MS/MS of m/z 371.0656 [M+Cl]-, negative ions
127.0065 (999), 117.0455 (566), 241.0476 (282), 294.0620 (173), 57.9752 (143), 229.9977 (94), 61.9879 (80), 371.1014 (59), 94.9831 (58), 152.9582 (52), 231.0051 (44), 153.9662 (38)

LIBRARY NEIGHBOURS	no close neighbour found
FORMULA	C13H16ClF3N4O
FRAGMENTS	294.0620 C11H12ClF3N3O-
INSTRUMENT	Orbitrap ID-X
COLLISION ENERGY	NCE 60
